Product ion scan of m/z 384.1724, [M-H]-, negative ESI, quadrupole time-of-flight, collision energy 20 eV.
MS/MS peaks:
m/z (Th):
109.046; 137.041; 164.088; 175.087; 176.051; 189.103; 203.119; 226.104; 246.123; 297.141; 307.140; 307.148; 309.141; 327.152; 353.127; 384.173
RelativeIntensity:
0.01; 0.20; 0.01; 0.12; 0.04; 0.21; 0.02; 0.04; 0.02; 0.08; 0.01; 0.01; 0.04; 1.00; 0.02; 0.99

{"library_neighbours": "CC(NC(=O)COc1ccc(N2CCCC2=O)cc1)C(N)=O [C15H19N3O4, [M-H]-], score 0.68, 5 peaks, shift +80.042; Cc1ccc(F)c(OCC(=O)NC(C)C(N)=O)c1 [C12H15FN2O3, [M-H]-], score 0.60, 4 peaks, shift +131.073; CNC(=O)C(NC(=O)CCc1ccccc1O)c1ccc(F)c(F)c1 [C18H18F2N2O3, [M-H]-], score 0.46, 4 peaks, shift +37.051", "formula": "C21H24FN3O3", "fragments": "327.152 C19H20FN2O2-, 309.141 C19H18FN2O-, 297.141 C18H18FN2O-, 189.103 C11H13N2O-, 175.087 C10H11N2O-, 137.041 C8H6FO-", "groups": "amide, tertiary amine, benzene ring, morpholine, aryl fluoride", "smiles": "CNC(=O)C(NC(=O)CN1CCOC(c2cccc(F)c2)C1)c1ccccc1"}
